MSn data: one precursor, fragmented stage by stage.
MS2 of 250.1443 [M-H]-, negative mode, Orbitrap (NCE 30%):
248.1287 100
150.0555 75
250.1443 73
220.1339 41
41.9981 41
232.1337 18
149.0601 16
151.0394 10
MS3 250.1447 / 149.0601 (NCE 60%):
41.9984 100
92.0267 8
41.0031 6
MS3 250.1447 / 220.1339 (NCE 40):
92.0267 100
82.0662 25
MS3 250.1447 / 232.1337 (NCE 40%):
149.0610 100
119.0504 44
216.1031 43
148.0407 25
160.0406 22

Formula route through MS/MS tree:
C14H20NO3-, minus C5H11NO gives C9H9O2-
C14H20NO3-, minus CH2O gives C13H18NO2-
C14H20NO3-, minus H2O gives C14H18NO2-
Provide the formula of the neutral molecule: C14H21NO3
Best-matching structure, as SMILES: COc1cccc(C(=O)NC(CO)CC(C)C)c1
